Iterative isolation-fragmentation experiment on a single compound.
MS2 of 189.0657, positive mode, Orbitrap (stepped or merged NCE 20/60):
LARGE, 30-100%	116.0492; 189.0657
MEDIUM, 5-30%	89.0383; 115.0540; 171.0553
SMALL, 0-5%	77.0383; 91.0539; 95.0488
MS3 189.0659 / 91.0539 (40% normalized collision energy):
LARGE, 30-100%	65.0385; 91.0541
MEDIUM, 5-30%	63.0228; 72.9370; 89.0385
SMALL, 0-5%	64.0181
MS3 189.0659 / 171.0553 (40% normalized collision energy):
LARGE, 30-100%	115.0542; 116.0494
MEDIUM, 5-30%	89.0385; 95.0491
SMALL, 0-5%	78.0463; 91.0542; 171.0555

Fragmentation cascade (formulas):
C10H9N2O2+, minus H2O gives C10H7N2O+
{"adduct": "[M+H]+", "formula": "C10H8N2O2", "smiles": "n1[nH]c(C(=O)O)cc1-c1ccccc1"}
